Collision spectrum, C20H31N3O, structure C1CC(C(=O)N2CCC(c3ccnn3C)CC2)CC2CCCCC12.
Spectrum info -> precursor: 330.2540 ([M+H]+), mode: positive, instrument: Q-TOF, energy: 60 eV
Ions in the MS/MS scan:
m/z, intensidad
166.134, 15
137.132, 3
109.076, 3
95.086, 98
93.070, 9
91.054, 2
84.081, 29
83.060, 4
81.070, 100
79.054, 25
77.039, 7
69.070, 3
67.054, 22
65.039, 3
